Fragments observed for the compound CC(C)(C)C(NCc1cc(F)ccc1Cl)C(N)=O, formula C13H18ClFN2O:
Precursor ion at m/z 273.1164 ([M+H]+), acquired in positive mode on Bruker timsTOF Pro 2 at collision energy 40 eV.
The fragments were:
>30%: 143.006. 5-30%: 228.095.
CCS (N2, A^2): 158.4
